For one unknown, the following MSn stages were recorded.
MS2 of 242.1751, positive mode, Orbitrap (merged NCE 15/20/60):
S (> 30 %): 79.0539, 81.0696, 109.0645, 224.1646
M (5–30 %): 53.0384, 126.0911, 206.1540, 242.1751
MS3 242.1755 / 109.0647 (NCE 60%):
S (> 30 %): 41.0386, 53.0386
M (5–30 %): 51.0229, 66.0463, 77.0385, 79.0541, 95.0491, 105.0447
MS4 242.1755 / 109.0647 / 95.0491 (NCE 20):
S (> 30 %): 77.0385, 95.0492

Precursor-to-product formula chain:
C13H24NO3+, minus C6H15NO2 gives C7H9O+, minus CH2 gives C6H7O+
What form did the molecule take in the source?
[M+H]+
Q: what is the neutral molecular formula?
C13H23NO3
What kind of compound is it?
Fatty amides
Inferred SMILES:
CC=CC=C(C)C(=O)NC(CO)C(C)(O)CC
